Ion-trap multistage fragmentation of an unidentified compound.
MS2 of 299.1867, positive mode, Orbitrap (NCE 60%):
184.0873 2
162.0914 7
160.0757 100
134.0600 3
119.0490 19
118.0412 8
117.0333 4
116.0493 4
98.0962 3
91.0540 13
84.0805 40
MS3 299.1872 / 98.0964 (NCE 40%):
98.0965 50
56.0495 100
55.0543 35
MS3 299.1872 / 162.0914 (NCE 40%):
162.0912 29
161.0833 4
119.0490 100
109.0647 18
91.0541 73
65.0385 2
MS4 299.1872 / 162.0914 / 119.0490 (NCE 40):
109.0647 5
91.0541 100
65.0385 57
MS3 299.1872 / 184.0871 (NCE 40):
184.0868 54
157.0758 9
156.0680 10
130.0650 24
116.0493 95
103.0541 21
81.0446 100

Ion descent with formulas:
C17H23N4O+, minus C11H11N3O gives C6H12N+
C17H23N4O+, minus C7H11N3 gives C10H12NO+, minus C2H5N gives C8H7O+
C17H23N4O+, minus C6H13NO gives C11H10N3+
adduct	[M+H]+
formula	C17H22N4O
smiles	O=C(NCCN1CCCC1)c1cccc(Cn2ccnc2)c1
